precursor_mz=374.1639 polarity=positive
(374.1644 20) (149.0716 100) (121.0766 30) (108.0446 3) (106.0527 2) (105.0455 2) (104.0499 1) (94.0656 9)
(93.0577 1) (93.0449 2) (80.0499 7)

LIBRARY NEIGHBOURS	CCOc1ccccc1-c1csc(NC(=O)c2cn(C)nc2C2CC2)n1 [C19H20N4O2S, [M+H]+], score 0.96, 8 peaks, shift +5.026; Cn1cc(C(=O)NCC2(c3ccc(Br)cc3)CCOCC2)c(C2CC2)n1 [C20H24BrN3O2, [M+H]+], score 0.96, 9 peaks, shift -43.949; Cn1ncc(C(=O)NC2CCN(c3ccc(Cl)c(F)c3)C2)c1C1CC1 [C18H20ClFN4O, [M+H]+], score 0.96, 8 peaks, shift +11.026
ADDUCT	[M+H]+
NEUTRAL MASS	373.1557
FORMULA	C20H24ClN3O2
NAME	N-{[4-(3-chlorophenyl)oxan-4-yl]methyl}-3-cyclopropyl-1-methyl-1H-pyrazole-4-carboxamide
SMILES	Cn1cc(C(=O)NCC2(c3cccc(Cl)c3)CCOCC2)c(C2CC2)n1
INSTRUMENT	Bruker timsTOF Pro 2
COLLISION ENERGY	stepped 20/40/60 eV
CCS	188.4
